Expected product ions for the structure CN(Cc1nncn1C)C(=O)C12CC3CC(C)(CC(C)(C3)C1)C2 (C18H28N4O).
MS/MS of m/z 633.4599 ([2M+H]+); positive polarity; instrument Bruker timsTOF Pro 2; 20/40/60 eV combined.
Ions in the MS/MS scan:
163.147(10%)
199.121(5%)
289.239(17%)
317.237(100%)
